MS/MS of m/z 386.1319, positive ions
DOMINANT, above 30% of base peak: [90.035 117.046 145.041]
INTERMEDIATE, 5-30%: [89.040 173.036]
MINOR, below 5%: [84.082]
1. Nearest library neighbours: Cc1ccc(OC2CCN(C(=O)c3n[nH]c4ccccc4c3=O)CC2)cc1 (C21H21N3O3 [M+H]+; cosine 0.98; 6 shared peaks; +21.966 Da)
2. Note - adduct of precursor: [M+H]+
3. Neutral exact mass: 385.1238
4. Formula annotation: C20H17F2N3O3
5. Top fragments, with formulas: 84.082 C5H10N+
6. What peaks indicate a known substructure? 84.082 = tetrahydropyridinium (piperidine type)
7. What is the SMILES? O=C(c1n[nH]c2ccccc2c1=O)N1CCC(Oc2ccc(F)cc2F)CC1
8. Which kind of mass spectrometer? Bruker timsTOF Pro 2
9. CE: 60 eV
10. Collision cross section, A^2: 188.9
